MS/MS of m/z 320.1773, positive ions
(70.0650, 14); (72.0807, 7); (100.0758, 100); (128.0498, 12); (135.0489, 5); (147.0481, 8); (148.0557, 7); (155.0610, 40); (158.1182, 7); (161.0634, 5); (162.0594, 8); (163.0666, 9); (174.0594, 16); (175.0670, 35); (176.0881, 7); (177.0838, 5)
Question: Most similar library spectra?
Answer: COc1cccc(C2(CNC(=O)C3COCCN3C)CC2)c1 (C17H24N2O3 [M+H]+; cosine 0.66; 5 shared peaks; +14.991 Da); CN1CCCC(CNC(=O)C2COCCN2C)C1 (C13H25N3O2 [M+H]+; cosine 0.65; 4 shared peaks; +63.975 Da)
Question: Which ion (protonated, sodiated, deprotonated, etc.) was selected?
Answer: [M+H]+
Question: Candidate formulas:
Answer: C9H24ClF2N7O (+0.4 ppm), C17H22FN3O2 (+1.3 ppm), C16H27ClFNO2 (-4.4 ppm), C13H18FN9 (+9.7 ppm); 21 CHNOPSFCl formulas within 10 ppm
Question: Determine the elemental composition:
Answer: C17H22FN3O2
Question: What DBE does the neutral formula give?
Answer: 8
Question: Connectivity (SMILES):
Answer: CC(O)(CNc1ccnc2c(F)cccc12)CN1CCOCC1
Question: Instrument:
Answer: Bruker timsTOF Pro 2
Question: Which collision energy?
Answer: 60 eV
Question: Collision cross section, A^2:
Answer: 171.7
